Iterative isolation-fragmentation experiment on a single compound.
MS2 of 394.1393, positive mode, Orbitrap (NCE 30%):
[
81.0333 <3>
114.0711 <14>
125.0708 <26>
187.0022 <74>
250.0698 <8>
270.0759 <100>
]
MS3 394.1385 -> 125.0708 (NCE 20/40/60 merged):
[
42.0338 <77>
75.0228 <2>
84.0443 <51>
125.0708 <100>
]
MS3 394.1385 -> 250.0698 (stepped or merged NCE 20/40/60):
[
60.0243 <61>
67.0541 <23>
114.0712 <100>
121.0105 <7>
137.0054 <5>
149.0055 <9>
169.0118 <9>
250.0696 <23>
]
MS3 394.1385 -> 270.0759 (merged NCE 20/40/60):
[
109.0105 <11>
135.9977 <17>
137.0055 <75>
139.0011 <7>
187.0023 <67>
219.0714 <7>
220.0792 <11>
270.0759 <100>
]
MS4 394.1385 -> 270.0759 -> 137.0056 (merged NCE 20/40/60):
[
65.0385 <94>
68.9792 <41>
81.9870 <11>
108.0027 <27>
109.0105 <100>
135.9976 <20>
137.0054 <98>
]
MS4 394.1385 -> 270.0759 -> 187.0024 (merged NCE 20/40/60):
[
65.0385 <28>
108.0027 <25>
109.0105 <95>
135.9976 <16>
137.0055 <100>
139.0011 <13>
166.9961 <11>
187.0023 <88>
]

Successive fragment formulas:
C19H22F2N3O2S+ -(C13H13F2NOS)-> C6H9N2O+
C19H22F2N3O2S+ -(C6H9FN2O)-> C13H13FNOS+
C19H22F2N3O2S+ -(C6H8N2O)-> C13H14F2NOS+ -(C6H9F2N)-> C7H5OS+
C19H22F2N3O2S+ -(C6H8N2O)-> C13H14F2NOS+ -(C5H9N)-> C8H5F2OS+
- Which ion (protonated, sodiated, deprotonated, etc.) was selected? [M+H]+
- Provide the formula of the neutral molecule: C19H21F2N3O2S
- Deduced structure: Cc1cc(OC2CCCN(C(=O)c3ccccc3SC(F)F)C2)nc(C)n1
